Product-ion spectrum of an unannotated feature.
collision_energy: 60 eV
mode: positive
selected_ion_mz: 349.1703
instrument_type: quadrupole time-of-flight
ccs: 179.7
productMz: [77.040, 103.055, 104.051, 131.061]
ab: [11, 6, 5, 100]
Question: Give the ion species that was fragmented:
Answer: [M+H]+
Question: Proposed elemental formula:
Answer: C17H24N4O2S
Question: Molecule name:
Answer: 4-{1-[(1H-indazol-6-yl)methyl]piperidin-4-yl}-1lambda6-thiomorpholine-1,1-dione
Question: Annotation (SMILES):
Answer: O=S1(=O)CCN(C2CCN(Cc3ccc4cn[nH]c4c3)CC2)CC1
